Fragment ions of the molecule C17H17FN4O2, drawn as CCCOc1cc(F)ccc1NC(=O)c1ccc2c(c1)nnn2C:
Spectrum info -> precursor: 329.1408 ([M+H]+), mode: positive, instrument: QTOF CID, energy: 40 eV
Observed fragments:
Intense [over 30%] | 133.0642 [C9H9O+]
Moderate [5 to 30%] | 104.0496, 132.0452, 160.0514, 257.0839 [C13H10FN4O+], 258.0915, 269.0840 [C14H10FN4O+], 286.0869 [C14H11FN4O2+], 287.0937 [C14H12FN4O2+]
Faint [up to 5%] | 241.0862 [C13H10FN4+], 329.1405 [C17H18FN4O2+]
Ion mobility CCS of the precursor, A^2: 183.3
